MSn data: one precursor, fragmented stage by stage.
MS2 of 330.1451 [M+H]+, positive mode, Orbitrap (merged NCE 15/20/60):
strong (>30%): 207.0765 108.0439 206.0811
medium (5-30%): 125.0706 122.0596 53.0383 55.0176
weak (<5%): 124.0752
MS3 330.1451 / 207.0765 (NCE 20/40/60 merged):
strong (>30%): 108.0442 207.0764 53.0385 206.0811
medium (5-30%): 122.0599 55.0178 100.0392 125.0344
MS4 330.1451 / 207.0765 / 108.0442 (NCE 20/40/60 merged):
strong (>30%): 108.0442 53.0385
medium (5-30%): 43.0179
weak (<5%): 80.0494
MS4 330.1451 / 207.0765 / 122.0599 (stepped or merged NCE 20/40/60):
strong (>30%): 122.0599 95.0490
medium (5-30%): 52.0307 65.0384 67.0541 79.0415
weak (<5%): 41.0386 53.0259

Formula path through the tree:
C17H20N3O4+, minus C7H9NO gives C10H11N2O3+, minus C4H5NO2 gives C6H6NO+
C17H20N3O4+, minus C7H9NO gives C10H11N2O3+, minus C3H3NO2 gives C7H8NO+
Question: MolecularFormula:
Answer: C17H19N3O4
Question: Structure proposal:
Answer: COc1ccc(NC(=O)CCC(=O)NN=Cc2ccc(C)o2)cc1
